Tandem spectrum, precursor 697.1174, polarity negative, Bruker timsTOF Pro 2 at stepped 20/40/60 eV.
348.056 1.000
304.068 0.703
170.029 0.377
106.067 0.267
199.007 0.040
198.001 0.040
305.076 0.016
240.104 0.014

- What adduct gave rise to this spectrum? [2M-H]-
- Molecular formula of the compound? C16H15NO6S
- Determine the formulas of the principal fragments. 348.056 C16H14NO6S-, 199.007 C8H7O4S-, 170.029 C7H8NO2S-, 106.067 C7H8N-
- In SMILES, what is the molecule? Cc1ccc(NS(=O)(=O)c2cc3c(c(C(=O)O)c2)OCCO3)cc1
